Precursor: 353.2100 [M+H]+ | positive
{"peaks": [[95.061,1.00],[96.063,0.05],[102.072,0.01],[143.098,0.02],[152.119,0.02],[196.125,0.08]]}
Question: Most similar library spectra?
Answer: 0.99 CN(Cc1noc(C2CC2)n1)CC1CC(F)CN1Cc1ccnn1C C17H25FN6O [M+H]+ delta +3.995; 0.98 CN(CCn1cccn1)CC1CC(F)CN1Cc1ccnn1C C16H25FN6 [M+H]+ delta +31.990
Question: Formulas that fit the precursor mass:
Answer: C16H25FN6O2 (+1.2 ppm), C23H28O3 (-3.2 ppm), C17H34Cl2N2O (-5.9 ppm), C13H29FN6O2S (-8.4 ppm), C11H23F3N10 (-9.1 ppm); 37 CHNOPSFCl formulas within 10 ppm
Question: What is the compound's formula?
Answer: C16H25FN6O2
Question: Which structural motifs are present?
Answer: methoxy; tertiary amine; pyrrolidine; pyrazole
Question: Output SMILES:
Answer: COCc1nc(CN(C)CC2CC(F)CN2Cc2ccnn2C)no1
Question: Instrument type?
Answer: Bruker timsTOF Pro 2
Question: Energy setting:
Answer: 40 eV
Question: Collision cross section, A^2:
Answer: 173.2
